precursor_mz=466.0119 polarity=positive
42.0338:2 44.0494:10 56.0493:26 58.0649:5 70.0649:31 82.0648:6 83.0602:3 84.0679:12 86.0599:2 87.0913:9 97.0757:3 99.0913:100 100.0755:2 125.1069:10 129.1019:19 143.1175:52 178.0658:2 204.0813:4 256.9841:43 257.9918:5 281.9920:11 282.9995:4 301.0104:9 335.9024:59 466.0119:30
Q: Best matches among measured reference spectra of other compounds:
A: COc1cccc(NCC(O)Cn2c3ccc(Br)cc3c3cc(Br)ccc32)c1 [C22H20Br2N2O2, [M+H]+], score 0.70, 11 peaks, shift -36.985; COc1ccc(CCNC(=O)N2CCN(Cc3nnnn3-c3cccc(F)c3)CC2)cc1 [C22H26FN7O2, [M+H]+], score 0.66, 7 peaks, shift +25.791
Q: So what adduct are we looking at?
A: [M+H]+
Q: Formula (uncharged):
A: C19H21Br2N3O
Q: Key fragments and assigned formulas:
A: 335.9024 C13H8Br2N+; 143.1175 C7H15N2O+; 99.0913 C5H11N2+
Q: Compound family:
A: Biphenyls and derivatives
Q: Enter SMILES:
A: c1cc2c(cc1Br)c1cc(Br)ccc1n2CC(O)CN1CCNCC1
Q: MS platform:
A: Orbitrap ID-X
Q: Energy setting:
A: merged NCE 20/45/60
